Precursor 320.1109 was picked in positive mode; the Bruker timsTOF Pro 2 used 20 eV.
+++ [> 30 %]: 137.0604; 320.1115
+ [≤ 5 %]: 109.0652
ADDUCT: [M+H]+
CANDIDATE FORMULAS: C9H22FN3O4S2 (+0.1 ppm), C14H16F3NO4 (+1.5 ppm), C12H21F4NS2 (-4.8 ppm), C12H16ClF2N5O (+7.8 ppm); 59 CHNOPSFCl formulas within 10 ppm
FORMULA: C14H16F3NO4
NAME: 1-[3-(propan-2-yl)furan-2-carbonyl]-3-(trifluoromethyl)pyrrolidine-3-carboxylic acid
SMILES: CC(C)c1ccoc1C(=O)N1CCC(C(=O)O)(C(F)(F)F)C1
